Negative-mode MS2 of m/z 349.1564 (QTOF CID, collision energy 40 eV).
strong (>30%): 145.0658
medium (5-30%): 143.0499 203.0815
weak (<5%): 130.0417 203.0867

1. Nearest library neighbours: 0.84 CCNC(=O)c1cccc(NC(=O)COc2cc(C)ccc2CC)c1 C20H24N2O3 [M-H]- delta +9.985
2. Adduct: [M-H]-
3. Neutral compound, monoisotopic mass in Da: 350.1630
4. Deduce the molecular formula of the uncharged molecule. C21H22N2O3
5. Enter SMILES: C1CCc2c(O)cccc2C1NC(=O)c1ccc2c(c1)CCC(=O)N2C
